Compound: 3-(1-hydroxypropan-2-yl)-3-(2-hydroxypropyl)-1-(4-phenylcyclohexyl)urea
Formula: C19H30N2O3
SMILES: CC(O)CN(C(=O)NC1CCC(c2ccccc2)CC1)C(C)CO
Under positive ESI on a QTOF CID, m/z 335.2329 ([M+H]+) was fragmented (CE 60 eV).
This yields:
- 30-100%: 91.0548	116.1076	98.0967
- 5-30%: 134.1178	81.0708	117.0700	76.0765
- 0-5%: 70.0665	115.0557	79.0551	83.0733
Collision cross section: 187.6
